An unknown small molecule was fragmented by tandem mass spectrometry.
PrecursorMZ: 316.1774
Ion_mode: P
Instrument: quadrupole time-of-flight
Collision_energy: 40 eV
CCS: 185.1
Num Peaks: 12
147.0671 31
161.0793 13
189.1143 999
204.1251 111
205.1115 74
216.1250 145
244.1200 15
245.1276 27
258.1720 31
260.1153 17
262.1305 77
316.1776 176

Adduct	[M+H]+
Formula	C16H21N5O2
Groups	aniline nitrogen, pyrimidine
Smiles	Nc1nc(C2CCCC2)ncc1-c1noc(COCC2CC2)n1
